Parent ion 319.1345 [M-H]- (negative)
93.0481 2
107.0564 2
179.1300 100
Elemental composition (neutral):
C14H20N6OS
Exercise: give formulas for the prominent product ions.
179.1300 C9H15N4-
Substructures:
tertiary amine; urea; piperazine; imidazole; thiazole
Best-matching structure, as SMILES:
CCN1CCN(C(=O)NCc2cscn2)CC1c1ncc[nH]1
Instrument:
Bruker timsTOF Pro 2
Which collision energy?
20/40/60 eV combined
CCS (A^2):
185.4
